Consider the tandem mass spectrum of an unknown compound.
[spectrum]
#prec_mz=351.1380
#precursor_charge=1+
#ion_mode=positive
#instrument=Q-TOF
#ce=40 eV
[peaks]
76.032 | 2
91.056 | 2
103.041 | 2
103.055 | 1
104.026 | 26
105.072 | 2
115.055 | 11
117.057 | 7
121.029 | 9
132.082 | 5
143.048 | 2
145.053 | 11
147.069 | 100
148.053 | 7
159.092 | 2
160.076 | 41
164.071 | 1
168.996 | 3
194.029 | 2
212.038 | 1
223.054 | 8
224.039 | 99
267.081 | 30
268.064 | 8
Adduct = [M+H]+
Neutral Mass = 350.1300
Formula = C17H22N2O4S
Smiles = O=C(c1ccc(S(=O)(=O)NC2CC2)cc1)N1CCOCC12CCC2
